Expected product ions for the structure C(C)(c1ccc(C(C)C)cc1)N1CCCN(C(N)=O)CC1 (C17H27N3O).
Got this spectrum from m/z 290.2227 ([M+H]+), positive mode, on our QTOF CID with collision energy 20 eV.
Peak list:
# over 30%
101.1080, 147.1174
# 5 to 30%
144.1138, 247.2179
# up to 5%
290.2230
Ion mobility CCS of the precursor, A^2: 171.3
